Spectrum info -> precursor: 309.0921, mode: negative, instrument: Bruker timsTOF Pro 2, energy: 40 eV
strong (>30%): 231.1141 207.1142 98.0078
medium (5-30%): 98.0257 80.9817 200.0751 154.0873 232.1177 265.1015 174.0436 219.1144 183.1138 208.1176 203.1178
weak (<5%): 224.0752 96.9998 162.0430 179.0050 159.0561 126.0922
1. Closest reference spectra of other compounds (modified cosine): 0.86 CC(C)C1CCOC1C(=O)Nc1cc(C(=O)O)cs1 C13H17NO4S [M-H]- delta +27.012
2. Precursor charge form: [M-H]-
3. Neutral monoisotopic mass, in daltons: 310.0987
4. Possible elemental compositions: C6H18Cl2F2N8 (-1.9 ppm), C14H18N2O4S (+2.1 ppm), C17H15ClN4 (+2.7 ppm), C15H11FN6O (+5.0 ppm); 55 CHNOPSFCl formulas within 10 ppm
5. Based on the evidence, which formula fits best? C14H18N2O4S
6. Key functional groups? carboxylic acid, amide, lactam, thiophene
7. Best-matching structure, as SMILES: CC(C)CN1CC(C(=O)Nc2cc(C(=O)O)cs2)CC1=O
